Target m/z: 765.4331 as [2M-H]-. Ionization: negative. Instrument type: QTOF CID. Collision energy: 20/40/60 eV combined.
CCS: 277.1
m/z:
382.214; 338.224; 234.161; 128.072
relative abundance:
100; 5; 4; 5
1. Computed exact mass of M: 383.2209
2. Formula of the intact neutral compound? C22H29N3O3
3. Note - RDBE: 10
4. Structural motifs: carboxylic acid, amide, benzene ring, pyrrolidine, pyrazole
5. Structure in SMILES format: Cc1ccc(Cn2nc(C)c(CCC(=O)N3CCC(C)(C(=O)O)C3)c2C)cc1
